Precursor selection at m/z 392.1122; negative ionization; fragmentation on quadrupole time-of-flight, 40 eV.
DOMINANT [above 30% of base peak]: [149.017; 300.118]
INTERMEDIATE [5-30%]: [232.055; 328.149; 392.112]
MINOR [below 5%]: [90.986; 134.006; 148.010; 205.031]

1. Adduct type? [M-H]-
2. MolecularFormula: C18H23N3O3S2
3. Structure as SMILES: O=C(CN1CCS(=O)(=O)C2(CCCCC2)C1)Nc1nc2ccccc2s1
4. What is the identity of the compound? N-(1,3-benzothiazol-2-yl)-2-{1,1-dioxo-1lambda6-thia-4-azaspiro[5.5]undecan-4-yl}acetamide
